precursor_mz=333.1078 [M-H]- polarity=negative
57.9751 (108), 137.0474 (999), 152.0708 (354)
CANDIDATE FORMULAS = C17H19FN2O2S (-0.2 ppm), C15H21F2O4P (+1.6 ppm), C25H15F (-2.1 ppm), C14H17F3N2O4 (+3.1 ppm), C10H22ClF2N4O2P (+4.1 ppm); 35 CHNOPSFCl formulas within 5 ppm
FORMULA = C17H19FN2O2S
GROUPS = methoxy, aniline nitrogen, benzene ring, aryl fluoride
SMILES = COc1cc(NC(=S)NCCc2ccc(F)cc2)cc(OC)c1
NAME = 1-(3,5-dimethoxyphenyl)-3-[2-(4-fluorophenyl)ethyl]thiourea
INSTRUMENT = Orbitrap ID-X
COLLISION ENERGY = NCE 60
